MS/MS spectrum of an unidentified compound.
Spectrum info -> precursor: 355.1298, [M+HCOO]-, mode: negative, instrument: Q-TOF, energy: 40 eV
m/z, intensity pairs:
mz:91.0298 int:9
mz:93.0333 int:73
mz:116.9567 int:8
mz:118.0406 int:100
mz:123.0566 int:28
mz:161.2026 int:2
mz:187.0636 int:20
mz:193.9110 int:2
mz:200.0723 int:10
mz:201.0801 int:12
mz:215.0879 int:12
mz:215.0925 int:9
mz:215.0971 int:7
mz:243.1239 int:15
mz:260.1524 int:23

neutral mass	310.1317
precursor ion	C19H19N2O5-
fragments	201.0801 C12H11NO2-; 200.0723 C12H10NO2-; 118.0406 C8H6O-; 93.0333 C6H5O-
formula	C18H18N2O3
rdbe	11
groups	amide; benzene ring; pyrrolidine
smiles	C1(Oc2ccccc2)CCN(C(=O)c2cccc(C(N)=O)c2)C1
